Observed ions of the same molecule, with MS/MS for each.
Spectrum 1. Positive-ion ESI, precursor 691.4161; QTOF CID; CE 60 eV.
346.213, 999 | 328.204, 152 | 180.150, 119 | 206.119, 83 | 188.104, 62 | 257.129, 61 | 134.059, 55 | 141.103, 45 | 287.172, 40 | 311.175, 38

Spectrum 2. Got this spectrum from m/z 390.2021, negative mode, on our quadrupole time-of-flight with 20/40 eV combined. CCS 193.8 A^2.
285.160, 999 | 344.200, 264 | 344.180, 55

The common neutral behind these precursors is 345.2044 from 691.4161 as [2M+H]+; 345.2039 from 390.2021 as [M+HCOO]-.
{"formula": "C19H27N3O3", "fragments": "from the [M+HCOO]- precursor, 344.200 C19H26N3O3-; 285.160 C17H21N2O2-", "name": "2-(3-hydroxy-1-{3-[(pyrrolidin-1-yl)methyl]benzoyl}piperidin-3-yl)acetamide", "smiles": "NC(=O)CC1(O)CCCN(C(=O)c2cccc(CN3CCCC3)c2)C1"}
